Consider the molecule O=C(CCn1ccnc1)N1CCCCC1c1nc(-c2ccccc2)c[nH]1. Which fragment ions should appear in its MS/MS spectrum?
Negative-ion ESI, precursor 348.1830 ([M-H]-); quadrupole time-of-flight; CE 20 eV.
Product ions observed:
67.0307 5 C3H3N2-
226.1357 6 C14H16N3-
280.1457 100 C17H18N3O-
348.1844 13 C20H22N5O-
CCS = 189.9
